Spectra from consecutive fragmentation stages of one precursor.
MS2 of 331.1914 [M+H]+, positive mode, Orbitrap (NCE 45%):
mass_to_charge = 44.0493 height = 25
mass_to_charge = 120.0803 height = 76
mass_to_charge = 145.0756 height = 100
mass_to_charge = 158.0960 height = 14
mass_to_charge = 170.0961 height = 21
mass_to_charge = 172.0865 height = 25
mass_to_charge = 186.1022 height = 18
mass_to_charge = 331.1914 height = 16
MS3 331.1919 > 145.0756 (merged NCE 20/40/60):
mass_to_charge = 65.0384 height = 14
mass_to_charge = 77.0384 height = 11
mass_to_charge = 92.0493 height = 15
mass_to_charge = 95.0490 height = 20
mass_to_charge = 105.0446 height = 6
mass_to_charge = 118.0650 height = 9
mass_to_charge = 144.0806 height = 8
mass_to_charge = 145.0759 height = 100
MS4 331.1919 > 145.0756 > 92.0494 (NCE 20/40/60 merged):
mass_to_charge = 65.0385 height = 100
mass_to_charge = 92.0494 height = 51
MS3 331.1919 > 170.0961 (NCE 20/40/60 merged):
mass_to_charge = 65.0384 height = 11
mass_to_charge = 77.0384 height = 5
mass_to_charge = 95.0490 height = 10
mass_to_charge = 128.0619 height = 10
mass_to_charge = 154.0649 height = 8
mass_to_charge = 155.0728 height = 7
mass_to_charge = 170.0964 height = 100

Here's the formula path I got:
C21H23N4+ -(C12H14N2)-> C9H9N2+ -(C3H3N)-> C6H6N+
C21H23N4+ -(C9H11N3)-> C12H12N+
Question: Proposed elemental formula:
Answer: C21H22N4
Question: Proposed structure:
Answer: Cc1nc2ccccc2nc1N1CC2CN(c3ccccc3)CC2C1
